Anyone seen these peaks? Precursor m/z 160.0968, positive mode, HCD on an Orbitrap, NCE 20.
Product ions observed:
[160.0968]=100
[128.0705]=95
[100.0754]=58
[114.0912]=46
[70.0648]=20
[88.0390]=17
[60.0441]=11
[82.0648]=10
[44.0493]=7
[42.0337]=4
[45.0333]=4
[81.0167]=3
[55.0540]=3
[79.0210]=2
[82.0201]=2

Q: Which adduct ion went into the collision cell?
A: [M+H]+
Q: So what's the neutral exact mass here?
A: 159.0895
Q: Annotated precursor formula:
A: C7H14NO3+
Q: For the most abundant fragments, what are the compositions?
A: 128.0705 C6H10NO2+; 114.0912 C6H12NO+; 100.0754 C5H10NO+
Q: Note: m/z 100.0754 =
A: C5H10NO+
Q: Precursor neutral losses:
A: CH4O (methanol) to 128.0705; CH2O2 (formic acid (or H2O + CO)) to 114.0912; C2H4O2 (acetic acid) to 100.0754
Q: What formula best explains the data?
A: C7H13NO3
Q: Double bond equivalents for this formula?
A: 2
Q: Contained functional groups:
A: carboxylic acid; methoxy; tertiary amine
Q: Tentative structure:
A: COC1(C)CN(CC(=O)O)C1
